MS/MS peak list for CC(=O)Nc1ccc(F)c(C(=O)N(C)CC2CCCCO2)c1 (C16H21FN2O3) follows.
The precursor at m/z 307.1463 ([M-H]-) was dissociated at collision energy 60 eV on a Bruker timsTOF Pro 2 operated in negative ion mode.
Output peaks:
Ion m/z: 187.051 179.063 173.073 172.028 164.038 152.051 151.043 151.040 145.041 136.020 132.044 116.013 110.042 109.034 104.051 90.035 89.028
Abundance: 0.08 0.17 0.11 0.02 0.13 0.02 0.02 0.04 0.27 0.48 0.10 0.06 0.86 0.15 0.05 1.00 0.14
CCS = 171.2
